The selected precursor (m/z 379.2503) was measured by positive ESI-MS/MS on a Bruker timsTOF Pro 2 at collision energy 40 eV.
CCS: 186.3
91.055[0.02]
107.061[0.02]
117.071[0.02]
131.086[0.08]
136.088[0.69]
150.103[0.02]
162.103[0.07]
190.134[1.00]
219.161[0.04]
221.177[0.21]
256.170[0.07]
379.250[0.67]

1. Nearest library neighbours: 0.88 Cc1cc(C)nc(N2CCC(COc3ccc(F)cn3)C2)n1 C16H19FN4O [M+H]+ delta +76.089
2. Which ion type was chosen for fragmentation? [M+H]+
3. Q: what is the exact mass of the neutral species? 378.2420
4. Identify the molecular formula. C23H30N4O
5. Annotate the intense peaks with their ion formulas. 256.170 C17H22NO+, 221.177 C12H21N4+, 219.161 C12H19N4+, 190.134 C11H16N3+, 162.103 C9H12N3+, 136.088 C7H10N3+, 131.086 C10H11+
6. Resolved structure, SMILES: Cc1cc(N2CCC(N(C)C(=O)CC3CC3c3ccccc3)CC2)nc(C)n1
